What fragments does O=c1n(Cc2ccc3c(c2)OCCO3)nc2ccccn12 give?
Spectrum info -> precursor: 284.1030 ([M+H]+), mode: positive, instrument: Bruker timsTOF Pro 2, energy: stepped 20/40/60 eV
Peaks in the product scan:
small peaks, ≤ 5 %: 91.054 [C7H7+],131.049 [C9H7O+],148.051 [C7H6N3O+] | mid-size peaks, 5–30 %: 77.039 [C6H5+],105.033 [C7H5O+],121.065 [C8H9O+],123.045 [C7H7O2+] | big peaks, > 30 %: 149.060 [C9H9O2+]
CCS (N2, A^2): 163.4
